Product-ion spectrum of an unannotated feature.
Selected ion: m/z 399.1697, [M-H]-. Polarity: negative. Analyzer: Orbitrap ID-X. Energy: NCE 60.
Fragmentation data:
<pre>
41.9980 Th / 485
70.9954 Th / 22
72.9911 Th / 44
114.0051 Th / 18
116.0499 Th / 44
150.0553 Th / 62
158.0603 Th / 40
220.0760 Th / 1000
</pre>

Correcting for [M-H]-, the parent compound comes out at 399.1697 + 1.0073 = 400.1770 Da.
My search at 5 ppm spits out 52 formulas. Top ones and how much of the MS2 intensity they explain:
C18H21FN8O2 -0.4 ppm, 96%
C19H25N6O2P -1.7 ppm, 96%
C20H25ClN6O -2.2 ppm, 95%
C21H20N8O +2.4 ppm, 91%
C25H24N2O3 -4.3 ppm, 95%
Tied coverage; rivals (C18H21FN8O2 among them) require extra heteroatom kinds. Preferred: C25H24N2O3, -4.3 ppm, RDBE 15.
Proposed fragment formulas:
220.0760 C15H10NO-, loss of C10H13NO2
158.0603 C10H8NO-, loss of C15H15NO2
150.0553 C8H8NO2-, loss of C17H15NO
116.0499 C8H6N-, loss of C17H17NO3
41.9980 CNO-, loss of C24H23NO2; cyanate
Which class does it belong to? Alkaloids and derivatives / Amaryllidaceae alkaloids
So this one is N-[2-(1H-indol-3-yl)-2-(4-methoxyphenyl)ethyl]-4-methoxybenzamide, C25H24N2O3, with SMILES COc1ccc(C(=O)NCC(c2ccc(OC)cc2)c2c[nH]c3ccccc23)cc1.
